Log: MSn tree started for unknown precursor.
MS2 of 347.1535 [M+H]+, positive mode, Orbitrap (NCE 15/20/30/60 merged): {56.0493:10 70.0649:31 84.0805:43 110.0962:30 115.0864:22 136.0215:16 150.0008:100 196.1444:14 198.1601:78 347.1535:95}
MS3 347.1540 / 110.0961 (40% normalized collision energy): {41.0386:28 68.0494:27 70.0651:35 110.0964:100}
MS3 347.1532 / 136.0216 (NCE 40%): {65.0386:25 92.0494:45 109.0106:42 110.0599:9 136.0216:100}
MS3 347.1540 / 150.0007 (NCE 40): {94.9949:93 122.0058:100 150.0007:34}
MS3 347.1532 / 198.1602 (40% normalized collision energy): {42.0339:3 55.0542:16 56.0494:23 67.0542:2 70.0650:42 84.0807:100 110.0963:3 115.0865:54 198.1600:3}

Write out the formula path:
C17H23N4O2S+, minus C10H11N3O2S gives C7H12N+
C17H23N4O2S+, minus C10H19N3O gives C7H4NOS+
C17H23N4O2S+, minus C7H3NOS gives C10H20N3O+
Q: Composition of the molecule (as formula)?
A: C17H22N4O2S
Q: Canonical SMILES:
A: NC(=O)C1CCCN1C1CCN(C(=O)c2cc3ccsc3[nH]2)CC1
